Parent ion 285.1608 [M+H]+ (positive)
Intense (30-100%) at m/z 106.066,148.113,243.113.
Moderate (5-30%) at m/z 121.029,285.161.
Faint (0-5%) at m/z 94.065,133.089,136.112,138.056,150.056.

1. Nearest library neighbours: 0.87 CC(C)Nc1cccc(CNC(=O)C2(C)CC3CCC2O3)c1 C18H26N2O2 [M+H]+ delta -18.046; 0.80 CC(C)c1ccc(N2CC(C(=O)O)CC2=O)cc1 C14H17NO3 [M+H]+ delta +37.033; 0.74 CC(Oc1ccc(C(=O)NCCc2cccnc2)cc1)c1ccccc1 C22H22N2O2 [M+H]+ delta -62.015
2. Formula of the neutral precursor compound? C17H20N2O2
3. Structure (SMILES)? CC(C)Nc1cccc(CNC(=O)c2cccc(O)c2)c1
4. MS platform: Bruker timsTOF Pro 2
5. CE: 20 eV
6. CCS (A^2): 176.6
